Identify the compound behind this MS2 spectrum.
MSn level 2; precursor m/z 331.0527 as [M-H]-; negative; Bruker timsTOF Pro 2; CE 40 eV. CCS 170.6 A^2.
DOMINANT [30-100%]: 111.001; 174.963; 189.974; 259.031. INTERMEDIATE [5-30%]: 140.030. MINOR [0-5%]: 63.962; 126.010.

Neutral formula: C13H17ClN2O4S. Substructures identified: carboxylic acid; tertiary amine; sulfonamide; benzene ring; piperazine; aryl chloride. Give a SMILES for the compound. O=C(O)CCN1CCN(S(=O)(=O)c2ccc(Cl)cc2)CC1.
